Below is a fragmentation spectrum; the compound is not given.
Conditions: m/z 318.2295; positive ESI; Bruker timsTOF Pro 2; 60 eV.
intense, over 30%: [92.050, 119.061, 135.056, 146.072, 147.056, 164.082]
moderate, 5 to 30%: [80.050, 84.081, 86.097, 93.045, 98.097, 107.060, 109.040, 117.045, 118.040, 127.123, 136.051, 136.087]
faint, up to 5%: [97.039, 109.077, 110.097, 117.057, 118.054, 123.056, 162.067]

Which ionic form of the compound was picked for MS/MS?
[M+H]+
What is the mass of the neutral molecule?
317.2216
Looking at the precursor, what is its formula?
C17H28N5O+
Can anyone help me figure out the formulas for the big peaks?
164.082 C8H10N3O+; 147.056 C8H7N2O+; 146.072 C8H8N3+; 135.056 C7H7N2O+; 127.123 C7H15N2+; 119.061 C7H7N2+; 107.060 C6H7N2+; 92.050 C6H6N+
Formula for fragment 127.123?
C7H15N2+
Determine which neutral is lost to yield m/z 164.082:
C9H18N2
What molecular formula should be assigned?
C17H27N5O
RDBE:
7
Which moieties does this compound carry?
amide, secondary amine, tertiary amine, piperidine, pyrrolidine, pyrazole
Connectivity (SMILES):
O=C(c1cn[nH]c1C1CCNC1)N1CCC(N2CCCCC2)C1
